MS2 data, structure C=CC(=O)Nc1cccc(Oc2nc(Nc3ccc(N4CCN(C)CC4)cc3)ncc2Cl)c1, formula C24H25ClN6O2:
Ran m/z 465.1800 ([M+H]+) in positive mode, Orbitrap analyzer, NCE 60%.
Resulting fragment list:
354.1128 12.6 "C18H17ClN5O+"
353.1045 15.8
352.0972 11.7 "C18H15ClN5O+"
309.0550 13.9 "C16H10ClN4O+"
246.0435 10.3 "C12H9ClN3O+"
244.0279 19.8 "C12H7ClN3O+"
234.0308 12.8
220.0280 10.8 "C10H7ClN3O+"
118.0650 11.1 "C8H8N+"
110.0599 11.2 "C6H8NO+"
72.0806 17.4 "C4H10N+"
70.0649 55.6 "C4H8N+"
58.0650 100.0 "C3H8N+"
56.0494 10.9 "C3H6N+"
55.0177 50.1 "C3H3O+"
42.0338 11.8 "C2H4N+"
